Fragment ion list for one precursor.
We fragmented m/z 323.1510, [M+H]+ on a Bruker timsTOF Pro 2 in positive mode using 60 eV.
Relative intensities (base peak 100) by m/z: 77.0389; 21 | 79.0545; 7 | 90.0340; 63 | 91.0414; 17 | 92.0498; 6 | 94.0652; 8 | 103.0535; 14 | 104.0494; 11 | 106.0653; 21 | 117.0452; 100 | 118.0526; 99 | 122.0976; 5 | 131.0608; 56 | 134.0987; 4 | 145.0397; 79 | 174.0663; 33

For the [M+H]+ case the neutral comes to 323.1510 - 1.0073 = 322.1437 Da.
With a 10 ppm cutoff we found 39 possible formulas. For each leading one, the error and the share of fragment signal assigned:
C11H18N10S +0.2 ppm, 100%
C15H19FN4O3 -1.2 ppm, 100%
C18H18N4O2 +2.3 ppm, 99%
C11H15FN10O +7.1 ppm, 100%
C15H22N4O2S -8.1 ppm, 100%
The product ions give C18H18N4O2 and C11H18N10S the same support; formula: C18H18N4O2 (+2.3 ppm, RDBE 12).
Formulas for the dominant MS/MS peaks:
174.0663 C9H8N3O+, loss of C9H11NO
145.0397 C8H5N2O+, loss of C10H14N2O
131.0608 C8H7N2+, loss of C10H12N2O2
118.0526 C7H6N2+, loss of C11H13N2O2
117.0452 C7H5N2+, loss of C11H14N2O2
106.0653 C7H8N+, loss of C11H11N3O2
91.0414 C6H5N+, loss of C12H14N3O2
90.0340 C6H4N+, loss of C12H15N3O2
77.0389 C6H5+, loss of C12H14N4O2; phenyl
Cleavage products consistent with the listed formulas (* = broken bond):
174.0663 *CNC(=O)c1ccc2[nH]ncc2c1
145.0397 *C(=O)c1ccc2[nH]ncc2c1
118.0526 *c1ccc2[nH]ncc2c1
117.0452 *c1ccc2[nH]ncc2c1
The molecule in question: N-(2-ethylphenyl)-2-[(1H-indazol-5-yl)formamido]acetamide (C18H18N4O2), SMILES N(CC(=O)Nc1ccccc1CC)C(=O)c1ccc2[nH]ncc2c1.
